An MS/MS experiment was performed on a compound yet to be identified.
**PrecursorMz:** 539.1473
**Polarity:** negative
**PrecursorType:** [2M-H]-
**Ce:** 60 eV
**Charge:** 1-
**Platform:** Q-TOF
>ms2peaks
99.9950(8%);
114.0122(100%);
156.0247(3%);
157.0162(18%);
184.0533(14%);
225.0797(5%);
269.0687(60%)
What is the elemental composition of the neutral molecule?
C12H15ClN2O3
Moieties:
carboxylic acid, amide, aryl chloride
Structure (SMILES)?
Cn1cc(Cl)cc1C(=O)NC(C)(C(=O)O)C1CC1
